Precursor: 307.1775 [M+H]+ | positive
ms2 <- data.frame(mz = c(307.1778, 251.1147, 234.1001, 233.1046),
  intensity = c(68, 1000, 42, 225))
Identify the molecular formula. C15H22N4O3. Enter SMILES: COc1cc(C(=O)NCC2CC(=O)N(C(C)(C)C)C2)ncn1. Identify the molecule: N-[(1-tert-butyl-5-oxopyrrolidin-3-yl)methyl]-6-methoxypyrimidine-4-carboxamide. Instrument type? Bruker timsTOF Pro 2. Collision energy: 20 eV. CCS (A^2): 168.2.
